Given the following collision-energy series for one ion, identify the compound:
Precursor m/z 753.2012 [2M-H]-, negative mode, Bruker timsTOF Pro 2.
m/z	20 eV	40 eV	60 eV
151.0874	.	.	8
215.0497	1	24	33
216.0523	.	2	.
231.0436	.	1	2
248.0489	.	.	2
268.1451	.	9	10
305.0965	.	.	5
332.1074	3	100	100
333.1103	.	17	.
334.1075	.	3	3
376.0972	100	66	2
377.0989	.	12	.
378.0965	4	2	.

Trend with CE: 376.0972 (C17H18N3O5S-) dominant early, 332.1074 (C16H18N3O3S-) dominant late.
Q: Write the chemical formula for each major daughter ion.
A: 376.0972 C17H18N3O5S-, 332.1074 C16H18N3O3S-, 215.0497 C8H11N2O3S-
Q: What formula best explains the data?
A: C17H19N3O5S
Q: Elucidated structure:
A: O=C(O)c1cccc2c1N(S(=O)(=O)c1cnn(C3CCOCC3)c1)CC2
